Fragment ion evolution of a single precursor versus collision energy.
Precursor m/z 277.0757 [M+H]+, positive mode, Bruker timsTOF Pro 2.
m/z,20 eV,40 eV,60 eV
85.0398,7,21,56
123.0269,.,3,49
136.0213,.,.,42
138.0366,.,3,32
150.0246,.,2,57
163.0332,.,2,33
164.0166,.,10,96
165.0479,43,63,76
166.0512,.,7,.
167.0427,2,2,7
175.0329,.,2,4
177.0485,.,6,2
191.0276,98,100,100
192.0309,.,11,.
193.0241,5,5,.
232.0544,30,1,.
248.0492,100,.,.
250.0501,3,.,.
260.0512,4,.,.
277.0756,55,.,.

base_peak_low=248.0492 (C11H10N3O2S+); base_peak_high=191.0276 (C9H7N2OS+)
- Product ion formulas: 248.0492 C11H10N3O2S+, 232.0544 C11H10N3OS+, 191.0276 C9H7N2OS+, 165.0479 C8H9N2S+, 163.0332 C8H7N2S+, 150.0246 C7H6N2S+, 136.0213 C7H6NS+, 85.0398 C3H5N2O+
- Composition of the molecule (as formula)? C12H12N4O2S
- SMILES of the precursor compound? O=C(Nc1nc2ccc(C)cc2s1)C1CNC(=O)N1
